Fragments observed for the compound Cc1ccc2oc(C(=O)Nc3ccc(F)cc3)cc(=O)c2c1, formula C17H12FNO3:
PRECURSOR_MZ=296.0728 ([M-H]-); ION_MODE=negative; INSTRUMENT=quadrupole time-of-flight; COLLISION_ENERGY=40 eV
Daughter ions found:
ProductMz | Abundance | assignment
91.0553 | 4 | 
115.0547 | 10 | C9H7-
158.0367 | 5 | C10H6O2-
159.0454 | 100 | C10H7O2-
Collision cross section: 170.7
